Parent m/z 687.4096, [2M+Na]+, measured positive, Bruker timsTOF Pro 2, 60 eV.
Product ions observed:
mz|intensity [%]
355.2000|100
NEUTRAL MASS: 332.2100
FORMULA: C19H28N2O3
